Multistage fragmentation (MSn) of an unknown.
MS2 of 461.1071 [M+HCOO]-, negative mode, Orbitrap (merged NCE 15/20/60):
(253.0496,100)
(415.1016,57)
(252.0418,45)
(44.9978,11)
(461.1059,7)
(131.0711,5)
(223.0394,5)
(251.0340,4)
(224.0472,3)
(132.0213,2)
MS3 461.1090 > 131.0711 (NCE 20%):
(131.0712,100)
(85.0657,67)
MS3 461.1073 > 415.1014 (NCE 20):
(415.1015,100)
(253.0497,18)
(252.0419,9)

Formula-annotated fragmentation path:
C22H21O11- -(C16H10O8)-> C6H11O3-
C22H21O11- -(CH2O2)-> C21H19O9-
So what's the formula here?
C21H20O9
Structure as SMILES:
O=c1c(-c2ccc(O)cc2)coc2cc(OC3OC(CO)C(O)C(O)C3O)ccc12
Structure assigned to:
Daidzin
